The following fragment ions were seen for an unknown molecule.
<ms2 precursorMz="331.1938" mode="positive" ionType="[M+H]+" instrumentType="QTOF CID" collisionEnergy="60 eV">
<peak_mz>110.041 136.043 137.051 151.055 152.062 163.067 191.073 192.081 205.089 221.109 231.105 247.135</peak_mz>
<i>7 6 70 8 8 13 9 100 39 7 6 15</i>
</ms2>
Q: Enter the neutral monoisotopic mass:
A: 330.1856
Q: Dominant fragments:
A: 247.135 C13H16FN4+, 205.089 C10H10FN4+, 191.073 C9H8FN4+
Q: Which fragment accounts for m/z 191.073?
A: C9H8FN4+
Q: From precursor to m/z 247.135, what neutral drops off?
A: C5H8O
Q: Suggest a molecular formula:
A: C18H23FN4O
Q: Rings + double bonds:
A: 9
Q: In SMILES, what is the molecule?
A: CCCCC(=O)Nc1cc(-c2nnc3n2CCCCC3)ccc1F
Q: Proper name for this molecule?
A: N-(2-fluoro-5-{5H,6H,7H,8H,9H-[1,2,4]triazolo[4,3-a]azepin-3-yl}phenyl)pentanamide
